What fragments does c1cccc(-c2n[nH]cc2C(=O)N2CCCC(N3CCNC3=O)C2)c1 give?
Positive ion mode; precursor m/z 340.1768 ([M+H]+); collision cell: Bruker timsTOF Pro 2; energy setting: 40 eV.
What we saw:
84.081 42
116.050 3
126.092 3
144.045 7
153.103 3
170.129 91
171.056 100
Ion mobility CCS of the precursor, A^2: 177.6
